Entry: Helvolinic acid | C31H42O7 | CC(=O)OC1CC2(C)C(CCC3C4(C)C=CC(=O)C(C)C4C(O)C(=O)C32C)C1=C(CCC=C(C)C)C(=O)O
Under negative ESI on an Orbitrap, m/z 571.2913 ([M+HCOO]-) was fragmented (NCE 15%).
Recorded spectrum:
59.0134,0.08; 465.2628,0.10; 481.2945,0.05; 525.2839,1.00
